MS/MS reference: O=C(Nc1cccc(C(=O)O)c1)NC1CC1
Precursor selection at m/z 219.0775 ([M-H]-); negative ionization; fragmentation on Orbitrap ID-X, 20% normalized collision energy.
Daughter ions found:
92.0502 / 14 [C6H6N-]; 136.0399 / 100 [C7H6NO2-]; 175.0873 / 6 [C10H11N2O-]
